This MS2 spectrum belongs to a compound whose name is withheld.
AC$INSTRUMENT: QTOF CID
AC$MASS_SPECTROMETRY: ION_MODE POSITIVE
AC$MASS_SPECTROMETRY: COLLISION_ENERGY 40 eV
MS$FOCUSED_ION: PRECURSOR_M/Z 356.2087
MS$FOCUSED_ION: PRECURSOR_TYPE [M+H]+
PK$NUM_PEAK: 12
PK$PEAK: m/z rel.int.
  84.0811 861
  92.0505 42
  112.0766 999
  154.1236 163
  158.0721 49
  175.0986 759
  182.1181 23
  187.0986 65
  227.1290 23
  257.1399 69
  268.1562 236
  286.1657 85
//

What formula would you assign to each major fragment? 175.0986 C9H11N4+; 112.0766 C6H10NO+; 84.0811 C5H10N+. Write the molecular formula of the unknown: C19H25N5O2. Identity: 1-butanoyl-N-{1-[(pyridin-2-yl)methyl]-1H-pyrazol-4-yl}piperidine-3-carboxamide. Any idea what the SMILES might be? CCCC(=O)N1CCCC(C(=O)Nc2cnn(Cc3ccccn3)c2)C1.
